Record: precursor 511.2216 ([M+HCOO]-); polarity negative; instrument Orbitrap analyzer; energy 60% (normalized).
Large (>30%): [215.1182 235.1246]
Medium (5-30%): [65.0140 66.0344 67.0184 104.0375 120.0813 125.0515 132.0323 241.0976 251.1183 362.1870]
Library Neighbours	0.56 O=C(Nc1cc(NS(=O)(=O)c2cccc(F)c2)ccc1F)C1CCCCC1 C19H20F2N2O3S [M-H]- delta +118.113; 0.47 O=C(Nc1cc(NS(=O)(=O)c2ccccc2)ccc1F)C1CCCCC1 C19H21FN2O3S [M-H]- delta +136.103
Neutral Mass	466.2241
Formula	C23H27FN8O2
Precursor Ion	C24H28FN8O4-
Rdbe	14
Smiles	O=C(Nc1ccc(F)c(NC(=O)C2CCCCC2)c1)C1CCN(c2ccc3nnnn3n2)CC1
